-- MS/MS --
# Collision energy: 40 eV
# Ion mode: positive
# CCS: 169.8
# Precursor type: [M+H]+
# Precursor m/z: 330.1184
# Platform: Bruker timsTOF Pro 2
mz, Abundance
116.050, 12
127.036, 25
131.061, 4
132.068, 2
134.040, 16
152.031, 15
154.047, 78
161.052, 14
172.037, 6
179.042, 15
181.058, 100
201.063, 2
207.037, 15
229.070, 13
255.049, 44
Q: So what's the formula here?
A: C13H14F3N5O2
Q: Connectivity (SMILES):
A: CC(O)CNC(=O)Nc1cn(-c2ccccc2C(F)(F)F)nn1
